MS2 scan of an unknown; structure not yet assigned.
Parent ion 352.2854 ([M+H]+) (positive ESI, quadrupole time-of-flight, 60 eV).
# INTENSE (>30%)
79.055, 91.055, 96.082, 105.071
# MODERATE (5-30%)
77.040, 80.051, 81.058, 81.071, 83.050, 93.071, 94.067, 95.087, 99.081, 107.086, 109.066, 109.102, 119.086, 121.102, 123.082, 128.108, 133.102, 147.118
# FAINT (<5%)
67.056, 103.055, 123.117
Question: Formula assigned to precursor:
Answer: C21H38NO3+
Question: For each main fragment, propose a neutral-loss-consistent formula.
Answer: 107.086 C8H11+, 105.071 C8H9+, 96.082 C6H10N+, 91.055 C7H7+, 79.055 C6H7+
Question: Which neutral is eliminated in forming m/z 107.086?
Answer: C13H27NO3
Question: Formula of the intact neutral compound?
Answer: C21H37NO3
Question: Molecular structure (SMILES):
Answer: CCC(C)(C)C1CCC2(CC1)CC2C(=O)N1CCC(O)(COC)CC1
Question: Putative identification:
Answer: 4-(methoxymethyl)-1-[6-(2-methylbutan-2-yl)spiro[2.5]octane-1-carbonyl]piperidin-4-ol
